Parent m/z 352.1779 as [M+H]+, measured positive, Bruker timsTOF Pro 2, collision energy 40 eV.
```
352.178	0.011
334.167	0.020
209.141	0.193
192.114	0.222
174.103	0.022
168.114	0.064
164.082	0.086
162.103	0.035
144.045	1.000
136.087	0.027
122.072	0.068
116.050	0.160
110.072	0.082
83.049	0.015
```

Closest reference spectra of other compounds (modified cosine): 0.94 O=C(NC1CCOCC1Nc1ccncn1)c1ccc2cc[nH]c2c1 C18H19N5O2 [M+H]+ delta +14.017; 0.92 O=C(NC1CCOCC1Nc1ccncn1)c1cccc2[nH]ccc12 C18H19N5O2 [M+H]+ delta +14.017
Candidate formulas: C11H23ClFN9O (+2.3 ppm), C19H21N5O2 (+3.1 ppm), C15H26FNO7 (+3.7 ppm); 38 CHNOPSFCl formulas within 10 ppm
Best-fit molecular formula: C19H21N5O2
Assigned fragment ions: 209.141 C10H17N4O+, 192.114 C10H14N3O+, 164.082 C8H10N3O+, 144.045 C9H6NO+, 116.050 C8H6N+
What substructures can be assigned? amide, benzene ring, indole, pyrimidine
Output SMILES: C1(NC(=O)c2ccc3cc[nH]c3c2)CCOCC1Nc1ccnc(C)n1
